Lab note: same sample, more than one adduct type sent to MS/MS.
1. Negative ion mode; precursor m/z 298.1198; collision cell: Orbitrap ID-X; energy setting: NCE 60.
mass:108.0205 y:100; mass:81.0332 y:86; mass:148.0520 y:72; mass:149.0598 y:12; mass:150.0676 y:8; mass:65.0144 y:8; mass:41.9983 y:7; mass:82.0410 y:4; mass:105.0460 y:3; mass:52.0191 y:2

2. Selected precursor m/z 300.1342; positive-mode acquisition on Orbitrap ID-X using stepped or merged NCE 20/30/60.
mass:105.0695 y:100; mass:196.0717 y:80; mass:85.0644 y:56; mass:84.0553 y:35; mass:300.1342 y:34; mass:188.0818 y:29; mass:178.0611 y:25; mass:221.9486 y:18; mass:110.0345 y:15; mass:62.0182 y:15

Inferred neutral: 299.1271 from 298.1198 as [M-H]-, 299.1269 from 300.1342 as [M+H]+
{"formula": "C16H17N3O3", "fragments": "from the [M+H]+ precursor, 196.0717 C8H10N3O3+, 188.0818 C10H10N3O+, 178.0611 C8H8N3O2+, 105.0695 C8H9+, 84.0553 C3H6N3+", "smiles": "c1(C(C)n2ccc(NC(=O)C3(C(=O)O)CC3)n2)ccccc1"}
